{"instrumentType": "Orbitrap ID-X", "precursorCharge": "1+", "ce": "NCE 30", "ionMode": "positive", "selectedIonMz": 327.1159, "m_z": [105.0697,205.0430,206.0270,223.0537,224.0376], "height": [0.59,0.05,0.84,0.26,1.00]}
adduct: [M+H]+
formula: C18H18N2O2S
smiles: O=c1c2c(C(=O)NC(C)c3ccccc3)c(C)sc2ccn1C
name: 2,5-DIMETHYL-4-OXO-N-(1-PHENYLETHYL)-4H,5H-THIENO[3,2-C]PYRIDINE-3-CARBOXAMIDE
